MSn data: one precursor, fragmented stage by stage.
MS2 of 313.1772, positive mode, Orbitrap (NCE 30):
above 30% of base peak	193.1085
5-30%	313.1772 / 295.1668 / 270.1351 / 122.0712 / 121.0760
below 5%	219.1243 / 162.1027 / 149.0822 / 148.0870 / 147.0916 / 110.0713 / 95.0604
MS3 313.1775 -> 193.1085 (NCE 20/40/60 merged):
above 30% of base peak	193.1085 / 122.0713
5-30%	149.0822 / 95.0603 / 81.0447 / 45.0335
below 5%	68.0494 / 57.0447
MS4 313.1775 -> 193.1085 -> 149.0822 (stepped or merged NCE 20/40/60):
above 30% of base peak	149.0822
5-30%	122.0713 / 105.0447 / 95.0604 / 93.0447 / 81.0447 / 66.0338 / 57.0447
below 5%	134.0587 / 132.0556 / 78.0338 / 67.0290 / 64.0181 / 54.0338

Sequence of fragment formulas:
C16H21N6O+ -(C7H8N2)-> C9H13N4O+ -(C2H4O)-> C7H9N4+
ADDUCT: [M+H]+
FORMULA: C16H20N6O
SMILES: n1c(C(=O)N2CCN(c3ccccn3)CC2)cc(C)nc1NC
